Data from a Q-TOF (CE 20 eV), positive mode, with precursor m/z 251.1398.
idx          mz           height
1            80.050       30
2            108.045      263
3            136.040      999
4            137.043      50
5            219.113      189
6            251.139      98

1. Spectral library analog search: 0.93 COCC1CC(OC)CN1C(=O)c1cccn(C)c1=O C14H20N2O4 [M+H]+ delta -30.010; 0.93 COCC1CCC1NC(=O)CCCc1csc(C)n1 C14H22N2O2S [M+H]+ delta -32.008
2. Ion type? [M+H]+
3. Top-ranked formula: C13H18N2O3
4. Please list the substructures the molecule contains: amide; methoxy
5. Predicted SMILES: COCCN(C(=O)c1ncoc1C1CC1)C1CC1
